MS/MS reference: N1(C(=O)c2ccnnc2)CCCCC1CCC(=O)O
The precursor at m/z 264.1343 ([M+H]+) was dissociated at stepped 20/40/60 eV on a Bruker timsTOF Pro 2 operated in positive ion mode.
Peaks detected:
tall (30-100%): [264.135 [C13H18N3O3+]]
medium (5-30%): [81.045 [C4H5N2+] 82.029 [C4H4NO+] 107.025 [C5H3N2O+] 109.040 [C5H5N2O+] 138.092 [C8H12NO+] 156.103 [C8H14NO2+] 246.125 [C13H16N3O2+]]
Collision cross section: 159.8
